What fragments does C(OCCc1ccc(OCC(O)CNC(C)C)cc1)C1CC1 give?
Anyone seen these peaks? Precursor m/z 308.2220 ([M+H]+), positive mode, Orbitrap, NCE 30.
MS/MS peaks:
(308.2226,1.00)(C18H30NO3+) (161.0959,0.20)(C11H13O+) (116.1066,0.87)(C6H14NO+) (98.0961,0.56)(C6H12N+) (74.0596,0.48)(C3H8NO+) (72.0804,0.66)(C4H10N+) (56.0492,0.20)(C3H6N+) (55.0539,0.35)(C4H7+)
